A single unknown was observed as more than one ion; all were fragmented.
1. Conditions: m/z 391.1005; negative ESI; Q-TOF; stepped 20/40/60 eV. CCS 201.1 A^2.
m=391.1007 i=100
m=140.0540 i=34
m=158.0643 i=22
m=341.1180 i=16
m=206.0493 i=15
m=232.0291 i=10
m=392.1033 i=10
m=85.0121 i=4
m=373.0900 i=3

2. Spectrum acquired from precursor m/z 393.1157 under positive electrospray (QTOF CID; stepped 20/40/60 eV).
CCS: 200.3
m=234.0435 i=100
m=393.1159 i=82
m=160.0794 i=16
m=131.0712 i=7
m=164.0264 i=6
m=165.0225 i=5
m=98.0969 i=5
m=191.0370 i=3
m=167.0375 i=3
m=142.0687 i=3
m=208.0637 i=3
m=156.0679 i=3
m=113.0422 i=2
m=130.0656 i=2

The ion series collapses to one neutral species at 392.1078 from 391.1005 as [M-H]-; 392.1084 from 393.1157 as [M+H]+.
Molecular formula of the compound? C18H21ClN4O2S
Base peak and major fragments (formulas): from the [M+H]+ precursor, 234.0435 C11H9ClN3O+, 208.0637 C10H11ClN3+, 191.0370 C10H8ClN2+, 160.0794 C7H14NOS+, 142.0687 C7H12NS+
Identify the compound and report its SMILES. Cc1cc(NC(=O)N2CCC3CCC(C2)S3=O)nn1-c1cccc(Cl)c1
